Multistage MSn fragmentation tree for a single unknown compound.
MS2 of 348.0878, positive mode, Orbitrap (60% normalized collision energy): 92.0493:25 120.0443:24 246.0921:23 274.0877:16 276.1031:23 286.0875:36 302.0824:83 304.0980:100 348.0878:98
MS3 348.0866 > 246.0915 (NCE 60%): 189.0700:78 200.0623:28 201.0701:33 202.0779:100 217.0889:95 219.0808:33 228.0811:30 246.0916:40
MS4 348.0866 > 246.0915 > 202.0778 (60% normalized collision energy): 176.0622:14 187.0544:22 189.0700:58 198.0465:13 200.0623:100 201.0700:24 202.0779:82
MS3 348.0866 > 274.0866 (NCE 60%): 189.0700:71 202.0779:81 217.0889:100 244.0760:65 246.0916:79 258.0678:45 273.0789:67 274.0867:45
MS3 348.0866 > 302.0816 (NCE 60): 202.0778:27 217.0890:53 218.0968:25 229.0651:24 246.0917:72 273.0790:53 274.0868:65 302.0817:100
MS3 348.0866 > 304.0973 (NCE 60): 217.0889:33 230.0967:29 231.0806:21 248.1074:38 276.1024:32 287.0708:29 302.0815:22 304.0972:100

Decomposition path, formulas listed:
C20H14NO5+ -(C2H2O3)-> C18H12NO2+
C20H14NO5+ -(CH2O2)-> C19H12NO3+
C20H14NO5+ -(CO2)-> C19H14NO3+
Adduct	[M+H]+
Formula	C20H13NO5
Class	Organoheterocyclic compounds > Benzopyrans > 1-benzopyrans
Name	5-Aminofluorescein
Smiles	Nc1ccc2c(c1)C(=O)OC21c2ccc(O)cc2Oc2cc(O)ccc21
